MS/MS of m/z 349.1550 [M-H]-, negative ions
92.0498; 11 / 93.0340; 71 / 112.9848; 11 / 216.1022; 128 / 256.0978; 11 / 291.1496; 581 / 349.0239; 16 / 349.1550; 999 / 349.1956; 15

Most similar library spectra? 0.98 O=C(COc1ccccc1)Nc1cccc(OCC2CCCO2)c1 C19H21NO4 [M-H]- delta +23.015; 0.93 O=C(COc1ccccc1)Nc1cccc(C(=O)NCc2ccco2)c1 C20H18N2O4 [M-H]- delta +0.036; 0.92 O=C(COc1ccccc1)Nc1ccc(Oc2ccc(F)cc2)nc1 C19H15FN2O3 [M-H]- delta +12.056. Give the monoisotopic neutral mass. 350.1630. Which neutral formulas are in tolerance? C15H23N6O2P (+0.8 ppm), C21H22N2O3 (-2.2 ppm), C16H25F3N2OS (-4.8 ppm); 29 CHNOPSFCl formulas within 5 ppm. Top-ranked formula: C21H22N2O3. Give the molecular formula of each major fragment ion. 291.1496 C19H19N2O-; 93.0340 C6H5O-. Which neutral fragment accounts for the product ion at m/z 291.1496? C2H2O2. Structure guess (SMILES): O=C(COc1ccccc1)Nc1ccc2c(c1)N(C(=O)C1CC1)CCC2. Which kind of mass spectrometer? Orbitrap ID-X. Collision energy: 20% (normalized).
